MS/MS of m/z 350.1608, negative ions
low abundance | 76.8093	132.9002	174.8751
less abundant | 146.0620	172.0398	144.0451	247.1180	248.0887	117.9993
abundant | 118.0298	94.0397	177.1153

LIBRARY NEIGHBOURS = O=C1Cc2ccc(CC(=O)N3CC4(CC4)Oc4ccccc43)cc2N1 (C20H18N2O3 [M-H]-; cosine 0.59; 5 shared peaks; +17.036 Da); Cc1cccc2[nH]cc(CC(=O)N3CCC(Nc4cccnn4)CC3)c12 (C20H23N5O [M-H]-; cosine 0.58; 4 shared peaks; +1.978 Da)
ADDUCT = [M-H]-
FORMULA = C19H21N5O2
GROUPS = amide; nitrile; benzene ring; piperidine
SMILES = CC(Oc1ccccc1C#N)C(=O)N1CCC(Nc2cccnn2)CC1
INSTRUMENT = Bruker timsTOF Pro 2
COLLISION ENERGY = 20/40/60 eV combined
